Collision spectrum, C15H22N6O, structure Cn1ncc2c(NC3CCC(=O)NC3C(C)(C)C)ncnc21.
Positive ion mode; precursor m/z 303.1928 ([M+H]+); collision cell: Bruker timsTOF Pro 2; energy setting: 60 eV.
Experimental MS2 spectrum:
Major (30-100%): 133.0515	150.0786
Moderate (5-30%): 188.0937	84.0451	98.0606	123.0672
Minor (0-5%): 108.0562	96.0814	106.0410	79.0301	187.0861	161.0823
CCS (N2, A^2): 174.7
